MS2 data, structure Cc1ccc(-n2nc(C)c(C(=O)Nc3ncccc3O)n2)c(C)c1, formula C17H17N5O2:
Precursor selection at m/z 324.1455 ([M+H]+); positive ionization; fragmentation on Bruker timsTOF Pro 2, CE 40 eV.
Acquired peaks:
91.055;5%[C7H7+] 94.029;9%[C5H4NO+] 105.071;8%[C8H9+] 118.066;6% 128.050;2% 131.086;4% 132.082;3% 143.074;4% 145.077;21% 158.097;3% 159.093;8% 169.077;4%[C11H9N2+] 214.098;100%[C12H12N3O+] 306.136;11%[C17H16N5O+]
